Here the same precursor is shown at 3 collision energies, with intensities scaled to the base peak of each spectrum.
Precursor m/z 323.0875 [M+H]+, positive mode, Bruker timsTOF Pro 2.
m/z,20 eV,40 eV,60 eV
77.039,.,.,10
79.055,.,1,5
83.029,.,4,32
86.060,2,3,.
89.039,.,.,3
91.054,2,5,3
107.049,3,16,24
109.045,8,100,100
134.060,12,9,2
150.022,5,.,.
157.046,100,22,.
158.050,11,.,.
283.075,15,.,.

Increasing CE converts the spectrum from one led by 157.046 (C8H7F2O+) to one led by 109.045 (C7H6F+).
FRAGMENTS: 283.075 C12H15N2O4S+; 157.046 C8H7F2O+; 134.060 C8H8NO+; 109.045 C7H6F+; 107.049 C7H7O+; 77.039 C6H5+
FORMULA: C12H16F2N2O4S
SMILES: O=S(=O)(NCc1ccccc1OC(F)F)N1CCOCC1
